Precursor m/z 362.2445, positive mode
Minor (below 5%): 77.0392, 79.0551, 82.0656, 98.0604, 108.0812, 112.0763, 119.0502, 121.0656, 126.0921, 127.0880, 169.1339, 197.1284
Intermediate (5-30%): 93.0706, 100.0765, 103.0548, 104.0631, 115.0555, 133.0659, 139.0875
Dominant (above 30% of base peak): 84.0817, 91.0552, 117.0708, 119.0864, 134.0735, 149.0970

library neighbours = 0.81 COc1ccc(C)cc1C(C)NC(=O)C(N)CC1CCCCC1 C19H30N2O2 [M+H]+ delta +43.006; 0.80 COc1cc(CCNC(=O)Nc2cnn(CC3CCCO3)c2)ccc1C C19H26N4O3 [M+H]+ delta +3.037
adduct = [M+H]+
formula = C20H31N3O3
fragments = 149.0970 C10H13O+, 134.0735 C7H8N3+, 119.0864 C9H11+, 91.0552 C7H7+, 84.0817 C5H10N+
rdbe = 7
groups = methoxy, tertiary amine, urea, benzene ring, morpholine, pyrrolidine
name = N-[2-(2-methoxy-5-methylphenyl)ethyl]-2-[(morpholin-4-yl)methyl]pyrrolidine-1-carboxamide
smiles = COc1ccc(C)cc1CCNC(=O)N1CCCC1CN1CCOCC1
instrument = Bruker timsTOF Pro 2
collision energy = 60 eV
ccs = 184.7
